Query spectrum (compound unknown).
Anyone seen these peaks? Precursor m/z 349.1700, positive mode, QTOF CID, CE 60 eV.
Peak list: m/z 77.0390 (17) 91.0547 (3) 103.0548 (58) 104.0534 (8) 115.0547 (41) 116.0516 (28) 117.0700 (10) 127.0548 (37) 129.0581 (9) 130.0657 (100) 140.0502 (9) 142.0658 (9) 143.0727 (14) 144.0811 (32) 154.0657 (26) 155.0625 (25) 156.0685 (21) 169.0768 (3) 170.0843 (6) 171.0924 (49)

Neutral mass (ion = [M+H]+): 349.1700 - 1.0073 = 348.1627 Da.
Mass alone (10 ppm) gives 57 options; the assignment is C17H24N4O2S, error +2.1 ppm, RDBE 8.
Formulas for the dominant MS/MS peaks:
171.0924 C11H11N2+, loss of C6H14N2O2S
156.0685 C10H8N2+, loss of C7H17N2O2S
155.0625 C7H11N2S+, loss of C10H14N2O2
154.0657 C11H8N+, loss of C6H17N3O2S
142.0658 C10H8N+, loss of C7H17N3O2S
140.0502 C10H6N+, loss of C7H19N3O2S
116.0516 C5H10NS+, loss of C12H15N3O2
104.0534 C4H10NS+, loss of C13H15N3O2
77.0390 C6H5+, loss of C11H20N4O2S; phenyl
Structural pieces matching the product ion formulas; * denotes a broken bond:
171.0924 *Cc1cn(C)nc1-c1ccccc1
156.0685 *c1cn(C)nc1-c1ccccc1
77.0390 *c1ccccc1
The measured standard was N-{1-[(1-methyl-3-phenyl-1H-pyrazol-4-yl)methyl]piperidin-4-yl}methanesulfonamide (C17H24N4O2S), SMILES Cn1cc(CN2CCC(NS(C)(=O)=O)CC2)c(-c2ccccc2)n1.
